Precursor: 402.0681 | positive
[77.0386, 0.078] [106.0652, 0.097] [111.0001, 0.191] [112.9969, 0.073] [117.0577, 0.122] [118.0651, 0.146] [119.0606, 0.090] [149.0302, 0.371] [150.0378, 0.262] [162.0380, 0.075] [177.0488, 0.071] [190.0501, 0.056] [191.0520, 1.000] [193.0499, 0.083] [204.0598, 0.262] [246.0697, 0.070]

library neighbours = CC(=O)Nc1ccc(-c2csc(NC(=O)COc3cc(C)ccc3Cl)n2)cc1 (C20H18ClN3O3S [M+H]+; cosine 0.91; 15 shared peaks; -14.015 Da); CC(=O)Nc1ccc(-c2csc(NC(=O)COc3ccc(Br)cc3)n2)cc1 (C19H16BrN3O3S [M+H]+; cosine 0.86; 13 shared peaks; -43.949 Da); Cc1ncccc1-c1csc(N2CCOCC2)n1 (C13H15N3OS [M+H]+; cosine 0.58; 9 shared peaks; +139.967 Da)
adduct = [M+H]+
formula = C19H16ClN3O3S
precursor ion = C19H17ClN3O3S+
rdbe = 13
smiles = CC(=O)Nc1ccc(-c2csc(NC(=O)COc3ccc(Cl)cc3)n2)cc1
name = 2-(4-chlorophenoxy)-N-[4-(4-acetamidophenyl)-1,3-thiazol-2-yl]acetamide
instrument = Bruker timsTOF Pro 2
collision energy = 60 eV
ccs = 205.4
